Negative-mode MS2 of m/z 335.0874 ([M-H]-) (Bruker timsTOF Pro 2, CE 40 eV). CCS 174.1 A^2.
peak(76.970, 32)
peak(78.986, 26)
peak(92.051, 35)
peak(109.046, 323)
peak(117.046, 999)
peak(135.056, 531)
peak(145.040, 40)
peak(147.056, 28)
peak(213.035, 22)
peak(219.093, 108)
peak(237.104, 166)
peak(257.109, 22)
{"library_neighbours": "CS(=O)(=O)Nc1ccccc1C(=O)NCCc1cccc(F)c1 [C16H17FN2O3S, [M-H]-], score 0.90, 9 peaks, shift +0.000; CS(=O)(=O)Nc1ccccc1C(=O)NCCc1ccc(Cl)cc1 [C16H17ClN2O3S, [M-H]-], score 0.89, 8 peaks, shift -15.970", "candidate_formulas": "C16H17FN2O3S (+0.8 ppm), C12H20ClF3O5 (-1.4 ppm), C13H18F2N2O4S (-2.6 ppm), C14H14F2N6S (-6.5 ppm), C9H18ClN8O2P (-9.6 ppm); 92 CHNOPSFCl formulas within 10 ppm", "formula": "C16H17FN2O3S", "fragments": "219.093 C15H11N2-, 145.040 C8H5N2O-, 135.056 C7H7N2O-, 117.046 C7H5N2-, 109.046 C7H6F-, 92.051 C6H6N-, 76.970 CHO2S-", "smiles": "CS(=O)(=O)Nc1ccccc1C(=O)NCCc1ccccc1F"}
